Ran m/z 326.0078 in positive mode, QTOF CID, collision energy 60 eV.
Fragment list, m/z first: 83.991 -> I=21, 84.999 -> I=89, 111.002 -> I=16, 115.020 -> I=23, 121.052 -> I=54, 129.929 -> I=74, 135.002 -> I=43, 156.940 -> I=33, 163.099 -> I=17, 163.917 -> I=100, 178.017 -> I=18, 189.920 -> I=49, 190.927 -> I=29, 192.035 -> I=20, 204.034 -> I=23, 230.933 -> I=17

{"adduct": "[M+H]+", "neutral_mass": "324.9997", "formula": "C11H12BrN5S", "rdbe": "8", "name": "5-bromo-4-{5H,6H,7H,8H,9H-[1,2,4]triazolo[4,3-a]azepin-3-ylsulfanyl}pyrimidine", "smiles": "Brc1cncnc1Sc1nnc2n1CCCCC2"}
